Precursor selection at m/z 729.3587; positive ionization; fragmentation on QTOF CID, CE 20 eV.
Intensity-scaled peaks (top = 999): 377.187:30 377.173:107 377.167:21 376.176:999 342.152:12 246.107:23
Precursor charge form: [2M+Na]+
Empirical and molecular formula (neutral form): C19H23N5O2
